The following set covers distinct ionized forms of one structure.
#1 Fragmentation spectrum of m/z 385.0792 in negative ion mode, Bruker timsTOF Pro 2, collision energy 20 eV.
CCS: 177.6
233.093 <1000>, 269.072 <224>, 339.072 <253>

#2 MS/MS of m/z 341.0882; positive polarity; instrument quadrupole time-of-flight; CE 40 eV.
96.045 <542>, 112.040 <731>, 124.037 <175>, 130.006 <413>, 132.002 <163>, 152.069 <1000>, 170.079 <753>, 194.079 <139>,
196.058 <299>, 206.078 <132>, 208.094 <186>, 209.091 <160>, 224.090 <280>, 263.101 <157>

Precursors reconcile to 340.0810 from 385.0792 as [M+HCOO]-, 340.0809 from 341.0882 as [M+H]+.
- Determine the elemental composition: C13H16ClF3N2O3
- Fragment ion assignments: from the [M+HCOO]- precursor, 339.072 C13H15ClF3N2O3-; 233.093 C12H13N2O3-
- Output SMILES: Cc1noc(Cl)c1CCC(=O)N1CCCC(O)(C(F)(F)F)C1
